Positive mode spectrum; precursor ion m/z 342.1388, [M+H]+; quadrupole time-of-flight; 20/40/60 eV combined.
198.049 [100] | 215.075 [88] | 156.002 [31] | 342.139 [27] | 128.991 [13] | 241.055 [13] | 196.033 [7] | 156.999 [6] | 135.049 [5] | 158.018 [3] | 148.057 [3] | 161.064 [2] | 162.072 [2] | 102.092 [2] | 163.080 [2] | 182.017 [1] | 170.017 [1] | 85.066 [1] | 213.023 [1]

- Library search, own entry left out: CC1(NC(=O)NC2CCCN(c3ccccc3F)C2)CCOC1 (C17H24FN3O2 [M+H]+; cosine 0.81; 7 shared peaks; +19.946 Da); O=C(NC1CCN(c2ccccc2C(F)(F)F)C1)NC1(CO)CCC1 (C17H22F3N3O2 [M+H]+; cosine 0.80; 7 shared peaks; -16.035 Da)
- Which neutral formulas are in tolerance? C8H19F4N5O5 (-2.1 ppm), C16H21ClFN3O2 (+2.6 ppm), C14H17F6N3 (-3.4 ppm), C11H22Cl2FN7 (+5.1 ppm); 55 CHNOPSFCl formulas within 10 ppm
- what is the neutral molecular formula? C16H21ClFN3O2
- Which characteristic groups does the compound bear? aniline nitrogen; urea; benzene ring; pyrrolidine; aryl fluoride; aryl chloride
- SMILES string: O=C(NC1CCOCC1)NC1CCN(c2ccc(F)c(Cl)c2)C1
